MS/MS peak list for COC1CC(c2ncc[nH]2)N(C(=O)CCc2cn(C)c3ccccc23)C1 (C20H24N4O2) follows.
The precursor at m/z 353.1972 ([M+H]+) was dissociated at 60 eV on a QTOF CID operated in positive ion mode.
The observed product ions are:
{"peaks": [[144.0814, 100], [143.0736, 9], [128.0508, 6], [119.0611, 16], [115.0550, 2], [103.0548, 3], [100.0765, 4], [77.0394, 2], [69.0455, 4]]}
Ion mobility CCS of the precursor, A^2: 177.6
